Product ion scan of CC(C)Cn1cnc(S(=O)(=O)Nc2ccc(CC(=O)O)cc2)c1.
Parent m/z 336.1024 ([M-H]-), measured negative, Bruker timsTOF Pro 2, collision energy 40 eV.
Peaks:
# Dominant [> 30 %]
123.093 [C7H11N2-] 187.055
# Intermediate [5–30 %]
187.052 187.059
